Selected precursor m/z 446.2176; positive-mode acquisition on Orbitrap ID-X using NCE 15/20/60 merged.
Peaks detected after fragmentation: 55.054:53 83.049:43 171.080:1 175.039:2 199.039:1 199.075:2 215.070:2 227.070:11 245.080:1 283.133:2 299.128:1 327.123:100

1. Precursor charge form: [M+NH4]+
2. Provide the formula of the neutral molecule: C24H28O7
3. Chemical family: Phenylpropanoids and polyketides > Coumarins and derivatives
4. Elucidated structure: CC=C(C)C(=O)OC1C(OC(=O)CC(C)C)c2c(ccc3ccc(=O)oc23)OC1(C)C
5. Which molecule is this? Praeruptorin E
